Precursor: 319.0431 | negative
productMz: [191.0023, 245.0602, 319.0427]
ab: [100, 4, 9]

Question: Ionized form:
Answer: [M-H]-
Question: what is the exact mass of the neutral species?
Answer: 320.0514
Question: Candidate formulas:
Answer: C13H11F3O6 (-1.2 ppm), C7H12F3N4O5P (+2.0 ppm), C12H12N6OS2 (-3.2 ppm), C10H12N2O10 (+3.7 ppm), C12H4N10O2 (-4.7 ppm); 47 CHNOPSFCl formulas within 5 ppm
Question: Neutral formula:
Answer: C12H12N6OS2
Question: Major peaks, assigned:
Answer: 191.0023 C7H3N4OS-
Question: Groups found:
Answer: amide; thioether; imidazole; thiazole; pyrimidine
Question: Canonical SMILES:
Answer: Cc1nc(NC(=O)CSc2ncnc3nc[nH]c23)sc1C
Question: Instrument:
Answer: Orbitrap ID-X
Question: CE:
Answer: NCE 20%
